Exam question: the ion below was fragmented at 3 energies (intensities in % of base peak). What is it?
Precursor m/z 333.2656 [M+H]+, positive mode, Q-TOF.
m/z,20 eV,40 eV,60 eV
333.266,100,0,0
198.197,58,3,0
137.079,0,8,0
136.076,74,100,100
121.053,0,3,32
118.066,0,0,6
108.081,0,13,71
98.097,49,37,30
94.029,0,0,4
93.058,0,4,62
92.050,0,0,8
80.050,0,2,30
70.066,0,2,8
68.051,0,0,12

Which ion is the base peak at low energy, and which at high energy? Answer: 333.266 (C19H33N4O+) and 136.076 (C8H10NO+), respectively.
FRAGMENTS: 198.197 C11H24N3+; 136.076 C8H10NO+; 108.081 C7H10N+; 98.097 C6H12N+; 93.058 C6H7N+; 80.050 C5H6N+; 68.051 C4H6N+
FORMULA: C19H32N4O
SMILES: CC(C)c1[nH]ccc1C(=O)N1CCN(C2CCN(C)CC2)C(C)C1
NAME: 2-methyl-1-(1-methylpiperidin-4-yl)-4-[2-(propan-2-yl)-1H-pyrrole-3-carbonyl]piperazine
